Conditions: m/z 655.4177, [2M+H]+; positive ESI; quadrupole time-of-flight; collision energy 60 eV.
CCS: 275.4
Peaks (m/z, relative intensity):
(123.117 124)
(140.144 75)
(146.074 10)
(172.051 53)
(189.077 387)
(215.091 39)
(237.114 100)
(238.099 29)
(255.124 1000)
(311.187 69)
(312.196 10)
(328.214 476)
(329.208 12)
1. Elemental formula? C18H25N5O
2. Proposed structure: CC1(C)CC(NC(=O)c2ncn(-c3ccccc3)n2)CC(C)(C)N1
